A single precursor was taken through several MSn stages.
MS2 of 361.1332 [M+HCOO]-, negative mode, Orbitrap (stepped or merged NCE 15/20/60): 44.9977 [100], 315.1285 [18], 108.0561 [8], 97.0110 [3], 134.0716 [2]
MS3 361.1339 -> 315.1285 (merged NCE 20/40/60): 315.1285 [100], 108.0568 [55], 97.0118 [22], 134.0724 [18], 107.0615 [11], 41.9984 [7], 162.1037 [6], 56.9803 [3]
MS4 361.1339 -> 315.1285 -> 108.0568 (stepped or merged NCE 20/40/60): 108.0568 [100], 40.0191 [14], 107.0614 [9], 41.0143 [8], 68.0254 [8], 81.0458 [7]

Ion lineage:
C17H21N4O3S- -(CH2O2)-> C16H19N4OS- -(C11H13NOS)-> C5H6N3-
formula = C16H20N4OS
smiles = Cc1csc(C(=O)N2CCC(Nc3cc(C)ncn3)CC2)c1
